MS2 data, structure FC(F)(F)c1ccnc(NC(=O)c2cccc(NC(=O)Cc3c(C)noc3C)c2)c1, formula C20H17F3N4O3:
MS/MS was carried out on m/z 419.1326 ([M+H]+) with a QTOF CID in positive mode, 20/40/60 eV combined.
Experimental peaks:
Dominant, > 30 %: 257.093	419.134 | Intermediate, 5–30 %: 110.061	146.023	401.123 | Minor, ≤ 5 %: 118.066	146.061	159.092	160.080	229.098
Collision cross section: 191.0
